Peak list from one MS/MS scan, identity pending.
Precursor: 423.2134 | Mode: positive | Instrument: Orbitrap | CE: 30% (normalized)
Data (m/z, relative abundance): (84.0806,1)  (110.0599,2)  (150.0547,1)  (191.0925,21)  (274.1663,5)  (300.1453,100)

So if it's [M+H]+, the molecule itself is 423.2134 - 1.0073 = 422.2061 Da.
There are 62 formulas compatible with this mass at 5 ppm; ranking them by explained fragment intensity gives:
C22H34N2O2S2 -0.1 ppm, 100%
C18H30F3N4O2P +0.7 ppm, 100%
C17H27ClN10O +0.8 ppm, 100%
C22H26N6O3 -1.2 ppm, 100%
C16H27N10O2P +1.2 ppm, 100%
Fragment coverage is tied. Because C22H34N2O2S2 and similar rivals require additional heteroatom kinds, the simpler C22H26N6O3 is chosen (-1.2 ppm; RDBE 13).
Proposed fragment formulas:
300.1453 C15H18N5O2+, loss of C7H9NO
274.1663 C14H20N5O+, loss of C8H7NO2
191.0925 C9H11N4O+, loss of C13H16N2O2
Annotated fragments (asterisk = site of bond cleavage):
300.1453 *C(=O)N1CCC(n2nc(-n3nc(C)cc3C)ccc2=O)CC1
274.1663 *N1CCC(n2nc(-n3nc(C)cc3C)ccc2=O)CC1
191.0925 *n1nc(-n2nc(C)cc2C)ccc1=O
Note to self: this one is COc1ccccc1NC(=O)N1CCC(n2nc(-n3nc(C)cc3C)ccc2=O)CC1, C22H26N6O3.
